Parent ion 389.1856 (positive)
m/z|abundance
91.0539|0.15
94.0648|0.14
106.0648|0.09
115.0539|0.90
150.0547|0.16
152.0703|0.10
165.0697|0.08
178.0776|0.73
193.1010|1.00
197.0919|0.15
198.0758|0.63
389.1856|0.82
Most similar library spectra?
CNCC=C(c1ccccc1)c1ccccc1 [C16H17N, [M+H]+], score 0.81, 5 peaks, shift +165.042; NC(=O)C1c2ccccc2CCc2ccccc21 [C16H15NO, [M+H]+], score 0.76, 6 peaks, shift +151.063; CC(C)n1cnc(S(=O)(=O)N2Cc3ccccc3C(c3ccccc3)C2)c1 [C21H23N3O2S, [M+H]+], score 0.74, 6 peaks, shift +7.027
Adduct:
[M+H]+
Top-ranked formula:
C24H24N2O3
What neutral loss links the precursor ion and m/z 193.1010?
C9H12N2O3
What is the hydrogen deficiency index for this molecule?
14
Report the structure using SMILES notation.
O=C(c1coc(C2CCOCC2)n1)N1Cc2ccccc2C(c2ccccc2)C1
Which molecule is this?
2-[2-(oxan-4-yl)-1,3-oxazole-4-carbonyl]-4-phenyl-1,2,3,4-tetrahydroisoquinoline
Instrument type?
Orbitrap ID-X
Which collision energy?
stepped or merged NCE 20/45/60
